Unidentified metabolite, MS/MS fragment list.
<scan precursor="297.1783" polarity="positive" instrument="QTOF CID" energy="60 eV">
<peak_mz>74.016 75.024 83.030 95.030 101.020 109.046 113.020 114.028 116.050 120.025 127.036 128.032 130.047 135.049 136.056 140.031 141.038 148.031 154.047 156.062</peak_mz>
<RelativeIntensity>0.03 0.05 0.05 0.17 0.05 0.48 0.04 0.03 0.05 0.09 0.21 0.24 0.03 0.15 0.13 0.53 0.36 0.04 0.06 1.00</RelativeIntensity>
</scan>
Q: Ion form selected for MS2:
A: [M+H]+
Q: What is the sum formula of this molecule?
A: C16H22F2N2O
Q: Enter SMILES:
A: CN(CC(=O)NC1CCCCCC1)c1c(F)cccc1F
